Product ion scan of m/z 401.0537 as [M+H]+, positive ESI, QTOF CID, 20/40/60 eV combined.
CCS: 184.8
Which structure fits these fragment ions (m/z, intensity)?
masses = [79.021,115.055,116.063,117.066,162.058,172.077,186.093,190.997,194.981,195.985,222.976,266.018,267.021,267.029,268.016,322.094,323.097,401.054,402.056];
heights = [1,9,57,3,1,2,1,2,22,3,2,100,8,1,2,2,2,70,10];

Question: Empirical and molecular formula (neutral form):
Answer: C16H21BrN2O3S
Question: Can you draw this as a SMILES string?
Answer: O=C(NCCN1CCS(=O)(=O)CC1)C1(c2ccccc2Br)CC1
